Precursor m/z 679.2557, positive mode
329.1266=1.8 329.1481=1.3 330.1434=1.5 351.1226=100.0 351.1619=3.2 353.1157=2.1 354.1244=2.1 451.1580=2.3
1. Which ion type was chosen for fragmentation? [2M+Na]+
2. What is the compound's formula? C17H17FN4O2
3. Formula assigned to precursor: C34H34F2N8NaO4+
4. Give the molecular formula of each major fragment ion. 351.1226 C17H17FN4NaO2+
5. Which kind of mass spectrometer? Bruker timsTOF Pro 2
6. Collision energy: 20 eV
7. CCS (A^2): 254.7
